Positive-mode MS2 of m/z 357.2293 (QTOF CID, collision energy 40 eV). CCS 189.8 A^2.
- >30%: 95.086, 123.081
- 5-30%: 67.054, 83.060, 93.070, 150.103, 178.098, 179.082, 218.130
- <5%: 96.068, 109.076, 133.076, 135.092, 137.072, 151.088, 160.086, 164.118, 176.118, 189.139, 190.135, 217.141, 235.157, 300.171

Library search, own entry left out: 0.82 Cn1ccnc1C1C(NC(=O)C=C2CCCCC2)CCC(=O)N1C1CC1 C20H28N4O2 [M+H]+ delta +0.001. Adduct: [M+H]+. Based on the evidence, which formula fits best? C20H28N4O2. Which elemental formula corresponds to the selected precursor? C20H29N4O2+. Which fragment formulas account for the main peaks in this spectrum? 218.130 C12H16N3O+; 178.098 C9H12N3O+; 150.103 C8H12N3+; 123.081 C8H11O+; 95.086 C7H11+. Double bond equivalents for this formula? 9. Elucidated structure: CC(C(=O)NC1CCC(=O)N(C2CC2)C1c1nccn1C)=C1CCCC1.
